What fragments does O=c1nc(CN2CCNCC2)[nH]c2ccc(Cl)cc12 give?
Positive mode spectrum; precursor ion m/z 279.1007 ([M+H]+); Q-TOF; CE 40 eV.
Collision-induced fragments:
# faint (0-5%)
181.017
# moderate (5-30%)
70.066, 84.069
# intense (30-100%)
99.092
CCS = 162.8
